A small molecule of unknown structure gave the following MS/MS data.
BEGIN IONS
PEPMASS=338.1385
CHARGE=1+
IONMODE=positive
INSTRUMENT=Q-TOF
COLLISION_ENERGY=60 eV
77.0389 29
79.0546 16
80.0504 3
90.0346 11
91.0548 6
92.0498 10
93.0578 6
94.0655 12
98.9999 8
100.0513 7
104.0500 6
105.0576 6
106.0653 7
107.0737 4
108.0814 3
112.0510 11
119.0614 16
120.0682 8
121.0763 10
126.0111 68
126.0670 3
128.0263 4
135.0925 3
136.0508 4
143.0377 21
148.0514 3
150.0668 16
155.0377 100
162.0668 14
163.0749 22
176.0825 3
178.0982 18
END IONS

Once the [M+H]+ adduct is accounted for, M = 338.1385 - 1.0073 = 337.1312 Da.
Filtering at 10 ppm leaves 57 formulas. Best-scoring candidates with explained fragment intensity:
C15H20ClN5O2 +2.0 ppm, 100%
C14H20N5O3P +2.5 ppm, 100%
C13H19N7O2S -2.6 ppm, 98%
C13H16FN7O3 +4.0 ppm, 100%
Tied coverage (C15H20ClN5O2 / C14H20N5O3P). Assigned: C15H20ClN5O2 | +2.0 ppm | RDBE 8
Assign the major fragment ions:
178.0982 C9H12N3O+, loss of C6H9ClN2O
155.0377 C7H8ClN2+, loss of C8H13N3O2
150.0668 C7H8N3O+, loss of C8H13ClN2O
143.0377 C6H8ClN2+, loss of C9H13N3O2
126.0111 C6H5ClN+, loss of C9H16N4O2
79.0546 C6H7+, loss of C9H14ClN5O2
77.0389 C6H5+, loss of C9H16ClN5O2
Fragment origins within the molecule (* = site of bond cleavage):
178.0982 *CC1CC(c2n[nH]c(=O)n2C)CC1*
155.0377 *CNc1nccc(C)c1Cl
143.0377 *Nc1nccc(C)c1Cl
126.0111 *c1nccc(C)c1Cl
Our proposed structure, Cc1ccnc(NCC2CC(c3n[nH]c(=O)n3C)CC2O)c1Cl, matches the formula C15H20ClN5O2.
